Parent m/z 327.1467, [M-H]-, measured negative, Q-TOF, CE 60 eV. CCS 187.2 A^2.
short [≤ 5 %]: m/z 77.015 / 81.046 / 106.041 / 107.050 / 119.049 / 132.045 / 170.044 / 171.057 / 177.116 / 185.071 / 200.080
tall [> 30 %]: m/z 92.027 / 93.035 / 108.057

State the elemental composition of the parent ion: C17H19N4O3-
What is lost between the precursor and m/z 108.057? C12H13NO3
Provide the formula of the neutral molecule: C17H20N4O3
Double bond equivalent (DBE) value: 10
What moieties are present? carboxylic acid; tertiary amine; aniline nitrogen; benzene ring; piperazine; pyrimidine
In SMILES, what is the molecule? O=C(O)c1cccc(OCCN2CCN(c3ncccn3)CC2)c1
